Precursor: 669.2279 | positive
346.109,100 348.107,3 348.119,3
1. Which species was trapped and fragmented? [2M+Na]+
2. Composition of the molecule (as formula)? C16H21NO4S
3. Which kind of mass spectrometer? Bruker timsTOF Pro 2
4. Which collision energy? 60 eV
5. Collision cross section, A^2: 279.6
